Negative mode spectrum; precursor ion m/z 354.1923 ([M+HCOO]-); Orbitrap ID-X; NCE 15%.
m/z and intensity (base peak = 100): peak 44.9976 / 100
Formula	C17H27NO4
Class	Benzenoids > Tetralins
Name	nadolol
Smiles	CC(C)(C)NCC(O)COc1cccc2c1CC(O)C(O)C2
